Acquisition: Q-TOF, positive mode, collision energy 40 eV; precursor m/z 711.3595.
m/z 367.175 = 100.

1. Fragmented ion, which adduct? [2M+Na]+
2. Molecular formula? C18H24N4O3
3. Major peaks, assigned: 367.175 C18H24N4NaO3+
